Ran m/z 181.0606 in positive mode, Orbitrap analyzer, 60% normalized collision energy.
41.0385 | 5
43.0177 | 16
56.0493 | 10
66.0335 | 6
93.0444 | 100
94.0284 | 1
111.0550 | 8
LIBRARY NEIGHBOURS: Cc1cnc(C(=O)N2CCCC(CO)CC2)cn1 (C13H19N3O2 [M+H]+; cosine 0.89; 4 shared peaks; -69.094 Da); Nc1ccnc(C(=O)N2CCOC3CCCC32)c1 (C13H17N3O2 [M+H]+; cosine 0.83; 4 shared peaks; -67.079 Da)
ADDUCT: [M+H]+
FORMULA: C8H8N2O3
PRECURSOR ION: C8H9N2O3+
NAME: 6-Acetamidopicolinic acid
SMILES: CC(=O)Nc1cccc(C(=O)O)n1
